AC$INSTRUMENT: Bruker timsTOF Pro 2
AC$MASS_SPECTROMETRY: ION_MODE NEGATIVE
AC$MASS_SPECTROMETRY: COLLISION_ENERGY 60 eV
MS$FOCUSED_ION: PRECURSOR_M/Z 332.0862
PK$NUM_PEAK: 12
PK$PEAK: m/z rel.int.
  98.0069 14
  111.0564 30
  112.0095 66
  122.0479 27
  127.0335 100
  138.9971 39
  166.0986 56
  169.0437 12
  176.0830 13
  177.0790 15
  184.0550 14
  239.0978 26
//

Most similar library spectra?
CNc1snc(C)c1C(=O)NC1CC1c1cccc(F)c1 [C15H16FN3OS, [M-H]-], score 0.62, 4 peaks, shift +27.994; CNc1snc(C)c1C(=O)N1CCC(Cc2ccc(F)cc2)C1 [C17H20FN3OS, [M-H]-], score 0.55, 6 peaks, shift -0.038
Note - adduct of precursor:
[M-H]-
What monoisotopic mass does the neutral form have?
333.0929
Write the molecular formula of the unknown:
C11H19N5O3S2
Q: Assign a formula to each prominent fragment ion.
239.0978 C10H15N4OS-; 184.0550 C7H10N3OS-; 138.9971 C5H3N2OS-; 127.0335 C5H7N2S-; 111.0564 C5H7N2O-
Molecular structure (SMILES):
CNc1snc(C)c1C(=O)N1CCN(S(=O)(=O)NC)CC1
